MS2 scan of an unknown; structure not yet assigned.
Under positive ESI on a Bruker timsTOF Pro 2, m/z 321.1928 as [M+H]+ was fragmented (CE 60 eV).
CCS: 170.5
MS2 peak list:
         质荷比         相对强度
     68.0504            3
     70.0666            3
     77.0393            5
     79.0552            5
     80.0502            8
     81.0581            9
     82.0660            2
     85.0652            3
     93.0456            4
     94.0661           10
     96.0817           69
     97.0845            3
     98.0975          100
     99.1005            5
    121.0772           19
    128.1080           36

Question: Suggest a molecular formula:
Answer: C16H24N4O3
Question: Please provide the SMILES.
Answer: O=C(CN1CCCCC(OC)C1=O)NCCc1nccnc1C
Question: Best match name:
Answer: 2-(3-methoxy-2-oxoazepan-1-yl)-N-[2-(3-methylpyrazin-2-yl)ethyl]acetamide
